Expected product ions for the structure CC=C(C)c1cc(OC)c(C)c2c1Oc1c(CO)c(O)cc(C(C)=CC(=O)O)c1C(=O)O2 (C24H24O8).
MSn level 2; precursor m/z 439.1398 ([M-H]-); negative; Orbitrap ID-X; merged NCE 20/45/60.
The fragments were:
(146.0373 : 18) C9H6O2-
(174.0322 : 31) C10H6O3-
(175.0400 : 13) C10H7O3-
(291.1017 : 10) C19H15O3-
(294.0887 : 12) C18H14O4-
(305.1173 : 7) C20H17O3-
(306.0880 : 7) C19H14O4-
(306.1251 : 15) C20H18O3-
(318.1248 : 7) C21H18O3-
(324.0988 : 40) C19H16O5-
(339.1221 : 9) C20H19O5-
(439.1376 : 100) C24H23O8-
